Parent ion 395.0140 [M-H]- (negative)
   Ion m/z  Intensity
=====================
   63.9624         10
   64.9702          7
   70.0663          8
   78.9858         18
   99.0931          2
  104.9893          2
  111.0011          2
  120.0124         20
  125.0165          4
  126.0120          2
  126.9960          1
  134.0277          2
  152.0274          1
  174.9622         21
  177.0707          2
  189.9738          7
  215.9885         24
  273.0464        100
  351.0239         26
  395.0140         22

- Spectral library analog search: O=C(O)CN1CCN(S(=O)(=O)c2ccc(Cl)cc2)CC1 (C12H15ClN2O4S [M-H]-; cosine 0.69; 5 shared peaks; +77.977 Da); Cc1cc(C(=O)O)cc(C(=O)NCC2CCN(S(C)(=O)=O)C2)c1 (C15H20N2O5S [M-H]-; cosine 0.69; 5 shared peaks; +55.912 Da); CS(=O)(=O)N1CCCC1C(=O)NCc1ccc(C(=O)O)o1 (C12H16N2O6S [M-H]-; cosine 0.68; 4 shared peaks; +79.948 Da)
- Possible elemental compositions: C13H17ClN2O6S2 (-1.0 ppm), C20H10F2N2OS2 (+2.6 ppm), C18H7F2N4O3P (-2.8 ppm), C21H10ClFO5 (+3.0 ppm); 123 CHNOPSFCl formulas within 5 ppm
- Formula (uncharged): C13H17ClN2O6S2
- Groups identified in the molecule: carboxylic acid, sulfonamide, benzene ring, aryl chloride
- Output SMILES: CS(=O)(=O)N1CCCN(S(=O)(=O)c2cc(Cl)cc(C(=O)O)c2)CC1
- MS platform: Orbitrap ID-X
- Collision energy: merged NCE 20/30/60
